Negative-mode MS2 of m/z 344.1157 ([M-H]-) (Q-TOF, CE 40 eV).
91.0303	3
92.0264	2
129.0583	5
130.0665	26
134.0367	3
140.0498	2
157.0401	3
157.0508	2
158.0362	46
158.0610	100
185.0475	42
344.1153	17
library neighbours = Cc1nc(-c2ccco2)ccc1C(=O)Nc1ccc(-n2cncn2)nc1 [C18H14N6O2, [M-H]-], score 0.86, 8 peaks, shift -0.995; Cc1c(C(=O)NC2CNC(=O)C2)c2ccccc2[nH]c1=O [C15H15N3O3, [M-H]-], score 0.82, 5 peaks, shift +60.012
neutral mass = 345.1226
candidate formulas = C12H20F4N3O2P (+0.1 ppm), C19H15N5O2 (+1.2 ppm), C8H18ClF2N9O2 (-3.0 ppm), C19H20FNO2S (+9.0 ppm); 64 CHNOPSFCl formulas within 10 ppm
formula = C19H15N5O2
fragments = 185.0475 C9H5N4O-, 158.0610 C10H8NO-, 157.0401 C9H5N2O-, 130.0665 C9H8N-, 129.0583 C9H7N-
smiles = Cc1nc(-c2ccco2)ccc1C(=O)Nc1ccc(-n2cccn2)nc1
